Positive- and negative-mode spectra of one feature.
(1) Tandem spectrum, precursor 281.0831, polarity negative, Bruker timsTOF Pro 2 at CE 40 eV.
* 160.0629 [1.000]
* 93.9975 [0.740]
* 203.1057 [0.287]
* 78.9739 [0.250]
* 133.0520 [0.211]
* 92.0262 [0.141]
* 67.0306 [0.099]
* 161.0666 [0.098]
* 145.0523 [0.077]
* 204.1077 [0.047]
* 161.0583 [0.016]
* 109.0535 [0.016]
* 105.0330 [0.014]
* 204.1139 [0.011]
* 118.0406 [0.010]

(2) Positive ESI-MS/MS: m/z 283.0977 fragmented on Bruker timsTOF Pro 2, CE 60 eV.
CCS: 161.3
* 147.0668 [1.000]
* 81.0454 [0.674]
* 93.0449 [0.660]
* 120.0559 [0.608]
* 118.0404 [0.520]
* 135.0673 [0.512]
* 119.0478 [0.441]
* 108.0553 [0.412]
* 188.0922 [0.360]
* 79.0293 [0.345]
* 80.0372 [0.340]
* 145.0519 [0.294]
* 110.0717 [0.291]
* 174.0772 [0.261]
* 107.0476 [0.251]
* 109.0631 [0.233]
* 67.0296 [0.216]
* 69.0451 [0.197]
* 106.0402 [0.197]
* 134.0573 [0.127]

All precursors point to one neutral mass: 282.0904 from 281.0831 as [M-H]-; 282.0904 from 283.0977 as [M+H]+.
Formula	C10H14N6O2S
Fragments	from the [M+H]+ precursor, 147.0668 C7H7N4+; 120.0559 C6H6N3+; 118.0404 C6H4N3+; 93.0449 C5H5N2+; 81.0454 C4H5N2+
Smiles	CS(=O)(=O)NCCNc1cncc(-n2cccn2)n1
